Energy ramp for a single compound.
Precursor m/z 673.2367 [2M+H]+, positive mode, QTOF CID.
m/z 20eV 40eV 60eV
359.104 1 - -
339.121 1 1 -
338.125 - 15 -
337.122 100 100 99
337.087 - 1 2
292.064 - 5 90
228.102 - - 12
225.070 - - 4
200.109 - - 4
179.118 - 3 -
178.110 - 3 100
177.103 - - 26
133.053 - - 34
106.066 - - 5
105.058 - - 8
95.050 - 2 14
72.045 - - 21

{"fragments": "292.064 C14H14NO4S+; 178.110 C10H14N2O+; 177.103 C10H13N2O+; 95.050 C6H7O+; 72.045 C3H6NO+", "formula": "C16H20N2O4S", "smiles": "Cc1cc(S(=O)(=O)Nc2cc(C(=O)N(C)C)ccc2C)c(C)o1"}
